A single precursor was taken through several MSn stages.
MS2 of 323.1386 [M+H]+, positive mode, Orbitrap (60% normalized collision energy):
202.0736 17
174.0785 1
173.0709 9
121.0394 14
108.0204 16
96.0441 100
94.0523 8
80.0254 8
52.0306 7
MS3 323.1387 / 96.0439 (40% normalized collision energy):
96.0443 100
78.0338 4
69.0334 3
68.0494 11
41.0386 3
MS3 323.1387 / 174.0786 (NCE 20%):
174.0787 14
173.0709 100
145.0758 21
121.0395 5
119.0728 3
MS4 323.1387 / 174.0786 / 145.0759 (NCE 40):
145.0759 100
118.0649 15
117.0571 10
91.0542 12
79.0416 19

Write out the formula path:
C19H19N2O3+, minus C14H13NO2 gives C5H6NO+
C19H19N2O3+, minus C9H9O2 gives C10H10N2O+, minus CHO gives C9H9N2+
Which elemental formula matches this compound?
C19H18N2O3
Structure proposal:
Cc1ccc(C)c(OCc2ccc(C(=O)Nc3ccncc3)o2)c1
